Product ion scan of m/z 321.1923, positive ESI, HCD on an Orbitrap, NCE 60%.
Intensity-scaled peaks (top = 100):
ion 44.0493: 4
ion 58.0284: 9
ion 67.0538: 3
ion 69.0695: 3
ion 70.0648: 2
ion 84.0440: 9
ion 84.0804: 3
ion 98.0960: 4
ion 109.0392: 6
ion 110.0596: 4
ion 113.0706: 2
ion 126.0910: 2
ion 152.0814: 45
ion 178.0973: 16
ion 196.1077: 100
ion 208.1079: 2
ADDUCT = [M+H]+
NEUTRAL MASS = 320.1848
PRECURSOR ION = C16H25N4O3+
FORMULA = C16H24N4O3
RDBE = 7
GROUPS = amide; aniline nitrogen; morpholine; pyrimidine
SMILES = Cc1cc(=O)n(CC(=O)NC2CCCC2)c(N2CCOCC2)n1
